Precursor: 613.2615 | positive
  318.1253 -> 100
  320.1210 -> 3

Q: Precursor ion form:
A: [2M+Na]+
Q: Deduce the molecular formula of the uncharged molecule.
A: C14H21N3O2S
Q: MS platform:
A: Bruker timsTOF Pro 2
Q: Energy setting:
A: 40 eV
Q: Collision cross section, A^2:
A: 252.3
